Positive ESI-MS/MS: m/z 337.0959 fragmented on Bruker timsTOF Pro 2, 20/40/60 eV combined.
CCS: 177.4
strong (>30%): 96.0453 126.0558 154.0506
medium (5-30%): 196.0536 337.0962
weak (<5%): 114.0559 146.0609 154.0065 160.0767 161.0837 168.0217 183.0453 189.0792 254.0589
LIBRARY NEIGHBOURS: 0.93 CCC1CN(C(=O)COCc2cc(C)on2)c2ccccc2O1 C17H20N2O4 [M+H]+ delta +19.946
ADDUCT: [M+H]+
FORMULA: C16H17ClN2O4
FRAGMENTS: 154.0506 C7H8NO3+; 126.0558 C6H8NO2+; 96.0453 C5H6NO+
GROUPS: amide; benzene ring; aryl chloride
SMILES: Cc1cc(COCC(=O)N2CC(C)Oc3ccc(Cl)cc32)no1
NAME: 1-(6-chloro-2-methyl-3,4-dihydro-2H-1,4-benzoxazin-4-yl)-2-[(5-methyl-1,2-oxazol-3-yl)methoxy]ethan-1-one
